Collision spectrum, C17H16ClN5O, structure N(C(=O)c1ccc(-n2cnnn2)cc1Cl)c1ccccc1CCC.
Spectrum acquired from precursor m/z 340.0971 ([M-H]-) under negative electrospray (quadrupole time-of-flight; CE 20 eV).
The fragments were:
MZ | INTENSITY
340.0983 | 53
312.0925 | 46
285.0809 | 5
276.1161 | 3
249.1040 | 7
247.0750 | 3
233.0594 | 2
179.0132 | 100
151.0074 | 57
149.9985 | 6
115.0305 | 81
